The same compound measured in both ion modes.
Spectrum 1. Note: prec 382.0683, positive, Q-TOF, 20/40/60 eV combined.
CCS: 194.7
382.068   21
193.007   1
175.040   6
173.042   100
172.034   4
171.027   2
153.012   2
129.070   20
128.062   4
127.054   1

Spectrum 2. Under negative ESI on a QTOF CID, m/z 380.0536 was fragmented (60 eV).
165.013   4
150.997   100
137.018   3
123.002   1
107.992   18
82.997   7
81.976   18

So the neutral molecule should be 381.0610 from 382.0683 as [M+H]+; 381.0609 from 380.0536 as [M-H]-.
1. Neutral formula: C19H15N3O2S2
2. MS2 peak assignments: from the [M+H]+ precursor, 173.042 C11H9S+; 172.034 C11H8S+
3. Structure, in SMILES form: O=C(Cn1cnc2ccsc2c1=O)NC(c1ccccc1)c1cccs1
